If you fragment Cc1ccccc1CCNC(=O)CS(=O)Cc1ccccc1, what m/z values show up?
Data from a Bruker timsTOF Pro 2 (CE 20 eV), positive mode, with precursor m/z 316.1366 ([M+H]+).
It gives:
mz,intensity,formula
316.1371,11,C18H22NO2S+
298.1273,17,C18H20NOS+
281.0997,11,
270.1316,7,C17H20NS+
256.1162,4,C16H18NS+
253.1049,11,
227.0896,3,
209.1331,33,
131.0862,4,
119.0862,5,C9H11+
117.0705,4,C9H9+
91.0546,100,C7H7+
CCS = 169.2
